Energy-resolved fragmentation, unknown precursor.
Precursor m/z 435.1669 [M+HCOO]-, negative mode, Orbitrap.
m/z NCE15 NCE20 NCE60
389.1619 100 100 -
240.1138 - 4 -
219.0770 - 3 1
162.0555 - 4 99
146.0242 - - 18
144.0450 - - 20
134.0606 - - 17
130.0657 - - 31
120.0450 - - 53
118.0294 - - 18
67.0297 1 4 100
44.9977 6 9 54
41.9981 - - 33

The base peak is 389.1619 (C22H21N4O3-) when the collision energy is low and 67.0297 (C3H3N2-) when it is high.
1. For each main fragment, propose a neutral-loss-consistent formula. 389.1619 C22H21N4O3-; 162.0555 C9H8NO2-; 146.0242 C8H4NO2-; 144.0450 C9H6NO-; 134.0606 C8H8NO-; 130.0657 C9H8N-; 120.0450 C7H6NO-; 118.0294 C7H4NO-
2. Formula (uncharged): C22H22N4O3
3. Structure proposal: CC1Oc2ccccc2N(CC(=O)NCc2ccccc2Cn2ccnc2)C1=O
